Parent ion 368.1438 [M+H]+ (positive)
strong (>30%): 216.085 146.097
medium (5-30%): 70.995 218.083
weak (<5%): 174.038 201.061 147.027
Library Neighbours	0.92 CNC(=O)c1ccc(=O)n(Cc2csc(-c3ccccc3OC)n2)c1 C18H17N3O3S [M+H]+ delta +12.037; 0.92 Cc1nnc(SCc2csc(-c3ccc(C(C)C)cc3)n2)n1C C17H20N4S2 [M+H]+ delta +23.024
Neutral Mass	367.1354
Candidate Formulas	C20H21N3O2S (+2.9 ppm), C16H25Cl2F2N3 (-7.7 ppm), C12H20ClF2N7O2 (+8.2 ppm), C15H26ClNO7 (-8.9 ppm); 84 CHNOPSFCl formulas within 10 ppm
Formula	C20H21N3O2S
Fragments	216.085 C13H14NS+; 201.061 C12H11NS+; 174.038 C10H8NS+
Smiles	CNC(=O)c1ccc(=O)n(Cc2csc(-c3ccc(C(C)C)cc3)n2)c1
Instrument	Bruker timsTOF Pro 2
Collision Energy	40 eV
Ccs	197.1
